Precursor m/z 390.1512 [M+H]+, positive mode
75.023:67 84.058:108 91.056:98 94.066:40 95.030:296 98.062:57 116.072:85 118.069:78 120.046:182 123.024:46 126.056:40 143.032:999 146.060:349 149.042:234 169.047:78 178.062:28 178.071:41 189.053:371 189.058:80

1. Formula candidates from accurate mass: C17H20FN7OS (+1.3 ppm), C12H24FN3O10 (-1.7 ppm), C18H22F3NO5 (-2.8 ppm), C16H28ClN5S2 (-9.1 ppm); 108 CHNOPSFCl formulas within 10 ppm
2. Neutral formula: C18H22F3NO5
3. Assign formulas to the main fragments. 189.053 C9H8F3O+; 146.060 C9H8NO+; 116.072 C5H10NO2+; 84.058 C5H8O+; 75.023 C6H3+
4. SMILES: CC(Oc1ccccc1C(F)(F)F)C(=O)N(CCC(=O)O)C1CCOCC1
5. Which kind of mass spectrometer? Bruker timsTOF Pro 2
6. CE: 60 eV
7. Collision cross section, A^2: 181.8
